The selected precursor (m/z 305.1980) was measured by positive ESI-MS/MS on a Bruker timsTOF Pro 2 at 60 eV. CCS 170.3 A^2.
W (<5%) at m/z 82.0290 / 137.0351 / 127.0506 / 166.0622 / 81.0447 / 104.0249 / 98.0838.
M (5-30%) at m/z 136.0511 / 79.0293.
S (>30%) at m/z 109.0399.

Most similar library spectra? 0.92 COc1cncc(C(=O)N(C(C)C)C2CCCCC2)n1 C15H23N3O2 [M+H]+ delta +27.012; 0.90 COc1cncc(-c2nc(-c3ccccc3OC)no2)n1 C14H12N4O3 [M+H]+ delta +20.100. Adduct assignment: [M+H]+. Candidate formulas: C9H24N10S (+0.4 ppm), C16H24N4O2 (+2.6 ppm), C9H21FN10O (+7.7 ppm), C13H28N4O2S (-8.5 ppm), C11H22F2N8 (-9.3 ppm); 12 CHNOPSFCl formulas within 10 ppm. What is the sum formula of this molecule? C16H24N4O2. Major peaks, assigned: 137.0351 C6H5N2O2+, 136.0511 C6H6N3O+, 109.0399 C5H5N2O+, 82.0290 C4H4NO+, 79.0293 C4H3N2+. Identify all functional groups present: amide, methoxy, tertiary amine. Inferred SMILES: COc1cncc(C(=O)N2CCCN(CC3CCC3)CC2)n1.
